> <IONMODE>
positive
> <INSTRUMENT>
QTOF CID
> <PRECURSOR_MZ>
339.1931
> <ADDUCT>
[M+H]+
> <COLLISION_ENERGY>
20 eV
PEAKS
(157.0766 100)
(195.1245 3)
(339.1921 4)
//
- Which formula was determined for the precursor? C18H23N6O+
- Annotate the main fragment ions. 157.0766 C10H9N2+
- Anyone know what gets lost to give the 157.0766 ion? C8H14N4O
- Write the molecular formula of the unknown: C18H22N6O
- Contained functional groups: methoxy; secondary amine; benzene ring; pyrazole
- Structural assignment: COCc1nc2n(n1)CCCC2NCc1cnn(-c2ccccc2)c1
